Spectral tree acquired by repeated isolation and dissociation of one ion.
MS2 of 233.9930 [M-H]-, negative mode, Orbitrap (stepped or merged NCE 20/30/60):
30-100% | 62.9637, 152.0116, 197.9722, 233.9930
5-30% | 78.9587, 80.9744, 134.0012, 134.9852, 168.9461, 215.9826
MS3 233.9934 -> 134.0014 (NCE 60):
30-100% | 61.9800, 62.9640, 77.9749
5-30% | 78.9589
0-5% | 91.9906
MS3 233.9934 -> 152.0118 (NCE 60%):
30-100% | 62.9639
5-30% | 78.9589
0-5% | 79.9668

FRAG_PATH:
C3H10NO7P2- -(H5O4P)-> C3H5NO3P-
C3H10NO7P2- -(H3O3P)-> C3H7NO4P-
1. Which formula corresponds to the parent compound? C3H11NO7P2
2. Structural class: Organic phosphonic acids and derivatives / Bisphosphonates
3. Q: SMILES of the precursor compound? NCCC(O)(P(=O)(O)O)P(=O)(O)O
4. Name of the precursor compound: Pamidronic acid
